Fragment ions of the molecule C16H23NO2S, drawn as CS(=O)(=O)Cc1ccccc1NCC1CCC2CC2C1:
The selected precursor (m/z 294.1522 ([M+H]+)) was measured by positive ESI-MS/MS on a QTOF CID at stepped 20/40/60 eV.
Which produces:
strong (>30%): 214.160 120.082
medium (5-30%): 146.097 91.055 131.074 294.153 130.066 118.066 79.055
weak (<5%): 106.066 117.059 144.082
Collision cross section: 170.4
